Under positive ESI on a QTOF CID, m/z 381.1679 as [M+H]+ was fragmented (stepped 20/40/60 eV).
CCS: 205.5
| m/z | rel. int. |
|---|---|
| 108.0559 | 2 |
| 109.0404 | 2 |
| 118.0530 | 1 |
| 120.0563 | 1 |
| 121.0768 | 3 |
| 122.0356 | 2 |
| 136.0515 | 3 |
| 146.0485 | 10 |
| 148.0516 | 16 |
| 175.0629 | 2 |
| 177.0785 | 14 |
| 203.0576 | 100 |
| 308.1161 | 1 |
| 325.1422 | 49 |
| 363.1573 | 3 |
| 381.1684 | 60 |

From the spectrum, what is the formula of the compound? C19H20N6O3. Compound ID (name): 5-methyl-N-(3-methyl-4-propanamidophenyl)-1-(6-oxo-1,6-dihydropyridazin-3-yl)-1H-pyrazole-4-carboxamide. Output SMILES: CCC(=O)Nc1ccc(NC(=O)c2cnn(-c3ccc(=O)[nH]n3)c2C)cc1C.
